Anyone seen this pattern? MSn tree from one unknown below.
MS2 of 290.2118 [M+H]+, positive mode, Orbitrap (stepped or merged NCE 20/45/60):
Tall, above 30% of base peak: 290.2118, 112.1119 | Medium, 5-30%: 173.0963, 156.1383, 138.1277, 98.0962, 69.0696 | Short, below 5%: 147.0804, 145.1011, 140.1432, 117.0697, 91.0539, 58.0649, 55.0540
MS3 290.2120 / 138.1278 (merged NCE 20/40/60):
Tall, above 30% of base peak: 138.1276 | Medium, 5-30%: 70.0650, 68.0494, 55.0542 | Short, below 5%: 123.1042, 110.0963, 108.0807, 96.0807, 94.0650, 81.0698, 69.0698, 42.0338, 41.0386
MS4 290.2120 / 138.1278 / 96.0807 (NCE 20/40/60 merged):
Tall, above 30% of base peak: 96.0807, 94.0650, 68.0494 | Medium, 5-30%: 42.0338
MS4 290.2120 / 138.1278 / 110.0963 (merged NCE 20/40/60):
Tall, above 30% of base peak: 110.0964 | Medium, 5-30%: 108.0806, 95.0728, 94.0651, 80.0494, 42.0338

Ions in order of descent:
C18H28NO2+, minus C9H12O2 gives C9H16N+, minus C3H6 gives C6H10N+
C18H28NO2+, minus C9H12O2 gives C9H16N+, minus C2H4 gives C7H12N+
FORMULA	C18H27NO2
SMILES	CC1CCCN(CC(O)COc2ccc3c(c2)CCC3)C1
